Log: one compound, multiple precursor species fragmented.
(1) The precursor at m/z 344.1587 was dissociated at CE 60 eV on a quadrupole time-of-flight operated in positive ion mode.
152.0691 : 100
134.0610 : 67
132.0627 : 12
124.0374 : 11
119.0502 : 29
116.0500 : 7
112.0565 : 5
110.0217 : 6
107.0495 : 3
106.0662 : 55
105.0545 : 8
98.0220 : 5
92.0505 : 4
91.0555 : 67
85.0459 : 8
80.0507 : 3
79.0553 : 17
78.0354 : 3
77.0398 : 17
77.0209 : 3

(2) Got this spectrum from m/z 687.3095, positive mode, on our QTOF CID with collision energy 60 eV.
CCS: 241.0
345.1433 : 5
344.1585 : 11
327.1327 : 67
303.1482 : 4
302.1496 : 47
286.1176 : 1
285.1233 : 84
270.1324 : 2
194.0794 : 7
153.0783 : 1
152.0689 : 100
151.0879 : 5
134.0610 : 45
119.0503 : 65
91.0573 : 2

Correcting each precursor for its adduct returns 343.1514 from 344.1587 as [M+H]+; 343.1511 from 687.3095 as [2M+H]+.
Formula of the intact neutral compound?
C16H20F3N3O2
Can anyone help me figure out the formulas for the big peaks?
from the [M+H]+ precursor, 152.0691 C6H9F3N+; 132.0627 C6H8F2N+; 124.0374 C4H5F3N+; 116.0500 C8H6N+; 110.0217 C3H3F3N+
Identify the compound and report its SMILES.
CC(=O)N1CC(NCc2cccc(C(N)=O)c2)CCC1C(F)(F)F
